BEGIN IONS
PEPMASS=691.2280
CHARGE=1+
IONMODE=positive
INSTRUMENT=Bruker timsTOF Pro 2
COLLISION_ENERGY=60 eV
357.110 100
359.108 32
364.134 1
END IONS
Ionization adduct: [2M+Na]+. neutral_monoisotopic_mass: 334.1197. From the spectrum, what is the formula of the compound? C16H19ClN4O2. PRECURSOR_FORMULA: C32H38Cl2N8NaO4+.
